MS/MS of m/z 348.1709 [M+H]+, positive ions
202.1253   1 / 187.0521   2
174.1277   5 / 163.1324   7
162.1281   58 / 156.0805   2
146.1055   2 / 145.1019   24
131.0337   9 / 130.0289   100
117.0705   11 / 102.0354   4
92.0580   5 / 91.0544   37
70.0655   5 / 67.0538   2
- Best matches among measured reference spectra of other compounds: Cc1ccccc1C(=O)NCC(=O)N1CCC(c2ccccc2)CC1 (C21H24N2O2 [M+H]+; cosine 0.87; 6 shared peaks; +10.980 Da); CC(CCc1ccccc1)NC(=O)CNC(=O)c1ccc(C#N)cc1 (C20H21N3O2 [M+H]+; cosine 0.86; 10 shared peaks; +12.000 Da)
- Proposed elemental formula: C21H21N3O2
- PRECURSOR_FORMULA: C21H22N3O2+
- Main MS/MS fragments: 162.1281 C11H16N+, 130.0289 C8H4NO+, 91.0544 C7H7+
- Structural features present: amide, nitrile, benzene ring, pyrrolidine
- Report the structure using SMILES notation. N#Cc1ccc(C(=O)NCC(=O)N2CCCC2Cc2ccccc2)cc1
- Proper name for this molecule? N-[2-(2-benzylpyrrolidin-1-yl)-2-oxoethyl]-4-cyanobenzamide
- Instrument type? Bruker timsTOF Pro 2
- Collision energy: 40 eV
- Collision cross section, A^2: 183.3
